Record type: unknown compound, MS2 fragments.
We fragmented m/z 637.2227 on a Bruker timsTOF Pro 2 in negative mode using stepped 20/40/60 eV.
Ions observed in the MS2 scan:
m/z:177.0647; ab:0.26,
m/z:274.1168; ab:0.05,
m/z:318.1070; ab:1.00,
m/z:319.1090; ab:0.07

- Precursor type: [2M-H]-
- What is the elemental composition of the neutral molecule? C13H16F3N3O3
- Moieties: carboxylic acid; amide; pyrrolidine; pyrazole; trifluoromethyl
- Output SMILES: CC(C)n1ncc(C(=O)N2CCC(C(=O)O)C2)c1C(F)(F)F
